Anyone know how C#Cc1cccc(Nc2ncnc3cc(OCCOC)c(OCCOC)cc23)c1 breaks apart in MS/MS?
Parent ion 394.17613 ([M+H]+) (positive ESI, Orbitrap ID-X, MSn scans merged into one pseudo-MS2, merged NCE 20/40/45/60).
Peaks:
394.17532 (40), 336.13375 (6), 304.10775 (7), 278.09214 (100), 276.07659 (23), 260.08136 (5), 251.08113 (4), 250.09712 (19), 230.07110 (4), 220.08684 (4), 206.05991 (10), 205.07591 (4), 161.03441 (12), 129.04461 (6), 119.04905 (8), 118.06503 (7), 101.03853 (4), 96.04429 (7), 91.05415 (10), 75.02286 (5)
